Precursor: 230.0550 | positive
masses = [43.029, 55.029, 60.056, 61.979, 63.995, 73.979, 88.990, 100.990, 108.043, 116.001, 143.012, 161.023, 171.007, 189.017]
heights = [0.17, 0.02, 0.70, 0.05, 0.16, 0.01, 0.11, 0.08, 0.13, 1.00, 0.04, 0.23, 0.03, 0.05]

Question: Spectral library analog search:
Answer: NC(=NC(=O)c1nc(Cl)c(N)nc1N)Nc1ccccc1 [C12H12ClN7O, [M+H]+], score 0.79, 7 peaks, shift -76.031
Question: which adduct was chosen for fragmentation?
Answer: [M+H]+
Question: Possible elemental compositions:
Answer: C6H8ClN7O (-0.7 ppm), C6H7F4N3O2 (+1.2 ppm), C11H10ClF2N (+3.2 ppm); 8 CHNOPSFCl formulas within 5 ppm
Question: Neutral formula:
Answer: C6H8ClN7O
Question: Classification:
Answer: Pyrazines
Question: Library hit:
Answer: Amiloride
Question: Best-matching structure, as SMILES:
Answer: NC(N)=NC(=O)c1nc(Cl)c(N)nc1N
Question: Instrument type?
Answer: Orbitrap ID-X
Question: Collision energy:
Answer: 60% (normalized)
